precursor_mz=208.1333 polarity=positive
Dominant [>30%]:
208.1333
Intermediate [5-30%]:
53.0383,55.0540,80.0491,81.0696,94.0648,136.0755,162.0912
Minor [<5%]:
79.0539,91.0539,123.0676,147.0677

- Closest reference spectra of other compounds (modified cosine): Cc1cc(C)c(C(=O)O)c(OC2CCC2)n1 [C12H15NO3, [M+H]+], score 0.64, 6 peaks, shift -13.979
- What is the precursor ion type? [M+H]+
- Which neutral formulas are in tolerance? C12H17NO2 (+0.5 ppm), C5H17N7S (-2.9 ppm), C7H18ClN5 (+4.6 ppm)
- Suggest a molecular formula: C12H17NO2
- Which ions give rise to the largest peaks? 136.0755 C8H10NO+, 94.0648 C6H8N+, 81.0696 C6H9+, 55.0540 C4H7+, 53.0383 C4H5+
- Contained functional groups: pyridine
- Which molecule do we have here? Ciclopirox
- What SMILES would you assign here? Cc1cc(C2CCCCC2)n(O)c(=O)c1
- Which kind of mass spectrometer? Orbitrap ID-X
- Energy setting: stepped or merged NCE 20/45/60
